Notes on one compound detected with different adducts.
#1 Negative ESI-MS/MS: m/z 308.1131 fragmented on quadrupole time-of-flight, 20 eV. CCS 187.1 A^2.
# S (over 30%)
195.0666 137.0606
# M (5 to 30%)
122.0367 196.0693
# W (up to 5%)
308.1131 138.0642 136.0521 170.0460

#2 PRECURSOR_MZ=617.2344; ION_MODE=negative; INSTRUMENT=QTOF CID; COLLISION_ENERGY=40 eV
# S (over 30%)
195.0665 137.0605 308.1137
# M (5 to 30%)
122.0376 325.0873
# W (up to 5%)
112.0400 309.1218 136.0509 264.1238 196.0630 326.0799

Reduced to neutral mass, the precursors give 309.1204 from 308.1131 as [M-H]-, 309.1208 from 617.2344 as [2M-H]-.
1. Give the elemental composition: C15H19NO6
2. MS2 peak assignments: from the [2M-H]- precursor, 308.1137 C15H18NO6-; 137.0605 C8H9O2-; 122.0376 C7H6O2-; 112.0400 C5H6NO2-
3. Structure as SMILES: COc1cc(C)ccc1OCC(=O)N1CCOCC1C(=O)O
4. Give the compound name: 4-[2-(2-methoxy-4-methylphenoxy)acetyl]morpholine-3-carboxylic acid
